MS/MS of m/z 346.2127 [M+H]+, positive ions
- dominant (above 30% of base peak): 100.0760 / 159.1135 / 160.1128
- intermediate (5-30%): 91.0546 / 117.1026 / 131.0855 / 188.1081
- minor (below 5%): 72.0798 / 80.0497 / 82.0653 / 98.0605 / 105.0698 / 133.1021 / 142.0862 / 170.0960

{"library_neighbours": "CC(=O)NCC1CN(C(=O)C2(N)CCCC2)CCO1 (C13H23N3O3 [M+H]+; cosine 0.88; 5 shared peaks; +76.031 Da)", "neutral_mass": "345.2052", "formula": "C19H27N3O3", "smiles": "CC(=O)NCC1CN(C(=O)C2(c3ccccc3)CCNCC2)CCO1", "instrument": "Bruker timsTOF Pro 2", "collision_energy": "40 eV", "ccs": "176.9"}
